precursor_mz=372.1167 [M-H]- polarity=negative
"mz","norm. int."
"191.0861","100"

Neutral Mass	373.1227
Formula	C16H24ClN3O3S
Smiles	CS(=O)(=O)NCC1CCCCN1C(=O)NCCc1ccc(Cl)cc1
Instrument	Orbitrap ID-X
Collision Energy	20% (normalized)
